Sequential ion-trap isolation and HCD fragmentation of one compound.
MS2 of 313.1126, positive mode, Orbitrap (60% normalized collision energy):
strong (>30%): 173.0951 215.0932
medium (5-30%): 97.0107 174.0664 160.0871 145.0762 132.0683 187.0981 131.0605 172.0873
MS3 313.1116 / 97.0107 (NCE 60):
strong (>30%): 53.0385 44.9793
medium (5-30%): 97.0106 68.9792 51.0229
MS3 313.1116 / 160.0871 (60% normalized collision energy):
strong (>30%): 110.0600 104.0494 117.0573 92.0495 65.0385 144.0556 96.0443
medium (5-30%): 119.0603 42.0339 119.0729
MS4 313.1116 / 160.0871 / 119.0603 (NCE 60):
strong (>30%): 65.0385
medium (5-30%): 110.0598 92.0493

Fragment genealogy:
C16H17N4OS+, minus C11H12N4O gives C5H5S+
C16H17N4OS+, minus C7H7NOS gives C9H10N3+, minus C2H3N gives C7H7N2+
Determine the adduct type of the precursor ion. [M+H]+. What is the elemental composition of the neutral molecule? C16H16N4OS. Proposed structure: Cn1cc(-c2cc(CNC(=O)Cc3cccs3)ccn2)cn1.
